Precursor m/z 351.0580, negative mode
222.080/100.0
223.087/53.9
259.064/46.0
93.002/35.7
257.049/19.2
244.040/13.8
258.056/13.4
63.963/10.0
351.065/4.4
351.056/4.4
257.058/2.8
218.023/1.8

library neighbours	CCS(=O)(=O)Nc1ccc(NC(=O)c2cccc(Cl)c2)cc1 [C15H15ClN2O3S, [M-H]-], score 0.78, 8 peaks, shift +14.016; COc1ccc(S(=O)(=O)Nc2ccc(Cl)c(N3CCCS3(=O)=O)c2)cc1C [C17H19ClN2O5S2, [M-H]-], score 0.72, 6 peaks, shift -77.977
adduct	[M-H]-
candidate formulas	C9H17ClN8OS2 (-0.7 ppm), C16H17ClN2O3S (+1.2 ppm), C16H20Cl2F2S (+6.2 ppm), C18H5FN8 (+9.0 ppm); 138 CHNOPSFCl formulas within 10 ppm
formula	C16H17ClN2O3S
fragments	259.064 C14H12ClN2O-, 257.049 C14H10ClN2O-, 223.087 C14H11N2O-, 222.080 C14H10N2O-, 93.002 C2H5O2S-
name	4-chloro-N-(4-ethanesulfonamido-3-methylphenyl)benzamide
smiles	CCS(=O)(=O)Nc1ccc(NC(=O)c2ccc(Cl)cc2)cc1C
instrument	Bruker timsTOF Pro 2
collision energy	40 eV
ccs	183.6
